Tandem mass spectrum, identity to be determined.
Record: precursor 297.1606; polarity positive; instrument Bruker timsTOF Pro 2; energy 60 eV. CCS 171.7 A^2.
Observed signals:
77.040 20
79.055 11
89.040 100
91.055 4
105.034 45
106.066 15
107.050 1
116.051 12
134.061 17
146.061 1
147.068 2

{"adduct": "[M+H]+", "formula": "C18H20N2O2", "smiles": "Cc1ccc2c(c1)OC(C)CN2C(=O)c1ccc(CN)cc1"}
